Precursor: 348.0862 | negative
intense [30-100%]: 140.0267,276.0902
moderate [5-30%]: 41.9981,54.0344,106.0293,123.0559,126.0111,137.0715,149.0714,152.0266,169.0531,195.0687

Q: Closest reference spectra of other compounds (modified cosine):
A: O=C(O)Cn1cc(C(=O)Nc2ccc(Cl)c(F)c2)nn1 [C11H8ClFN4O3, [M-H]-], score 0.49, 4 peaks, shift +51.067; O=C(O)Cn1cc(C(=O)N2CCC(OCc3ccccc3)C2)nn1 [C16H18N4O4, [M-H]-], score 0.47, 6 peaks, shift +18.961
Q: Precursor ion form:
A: [M-H]-
Q: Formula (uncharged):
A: C15H16ClN5O3
Q: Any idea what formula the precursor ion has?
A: C15H15ClN5O3-
Q: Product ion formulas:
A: 195.0687 C10H12ClN2-; 152.0266 C8H7ClN-; 140.0267 C7H7ClN-; 126.0111 C6H5ClN-; 54.0344 C3H4N-
Q: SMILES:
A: O=C(O)Cn1cc(C(=O)N2CCN(c3cccc(Cl)c3)CC2)nn1
Q: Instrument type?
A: Orbitrap ID-X
Q: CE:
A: 20% (normalized)
